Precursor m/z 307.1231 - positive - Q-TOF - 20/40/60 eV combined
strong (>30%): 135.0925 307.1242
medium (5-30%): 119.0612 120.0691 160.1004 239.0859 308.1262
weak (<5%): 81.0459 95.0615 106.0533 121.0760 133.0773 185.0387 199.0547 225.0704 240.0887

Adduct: [M+H]+
Formula: C14H18N4O2S
Groups: aniline nitrogen, pyridine, piperidine, imidazole
Smiles: CS(=O)(=O)c1ccc(N2CCCC(c3ncc[nH]3)C2)nc1
